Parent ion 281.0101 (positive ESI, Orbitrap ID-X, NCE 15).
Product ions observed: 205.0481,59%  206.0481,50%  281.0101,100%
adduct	[M+Na]+
formula	C11H6N4O2S
groups	furan
smiles	c1coc(-c2nn3c(-c4ccco4)nnc3s2)c1
